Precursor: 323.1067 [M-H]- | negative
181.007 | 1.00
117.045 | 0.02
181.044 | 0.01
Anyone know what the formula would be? C15H20N2O4S
Can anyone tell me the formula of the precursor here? C15H19N2O4S-
What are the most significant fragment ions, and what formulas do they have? 181.007 C7H5N2O2S-
Sum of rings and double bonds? 7
What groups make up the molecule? carboxylic acid; nitrile; sulfonamide; benzene ring
Structure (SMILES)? CC(C)(C)CC(CC(=O)O)NS(=O)(=O)c1ccccc1C#N
Instrument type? Orbitrap ID-X
Which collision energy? 45% (normalized)
